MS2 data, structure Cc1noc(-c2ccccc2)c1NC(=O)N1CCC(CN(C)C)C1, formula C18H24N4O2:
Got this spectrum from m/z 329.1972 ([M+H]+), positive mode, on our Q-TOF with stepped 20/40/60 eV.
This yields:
#	m/z	intensidade
1	84.0814	57
2	105.0339	51
3	129.1396	280
4	130.0662	22
5	155.1190	1000
6	156.0455	27
7	184.0405	31
8	201.0669	267
9	286.1919	42
10	329.1977	862
CCS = 175.6
